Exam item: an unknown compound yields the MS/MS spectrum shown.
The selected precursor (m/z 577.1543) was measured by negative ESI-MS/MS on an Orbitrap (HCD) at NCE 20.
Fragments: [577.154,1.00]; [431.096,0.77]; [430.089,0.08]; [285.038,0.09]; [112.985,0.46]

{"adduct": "[M-H]-", "neutral_mass": "578.1636", "formula": "C27H30O14", "rdbe": "13", "smiles": "CC1OC(Oc2cc(O)c3c(=O)c(OC4OC(C)C(O)C(O)C4O)c(-c4ccc(O)cc4)oc3c2)C(O)C(O)C1O", "name": "Kaempferitrin"}
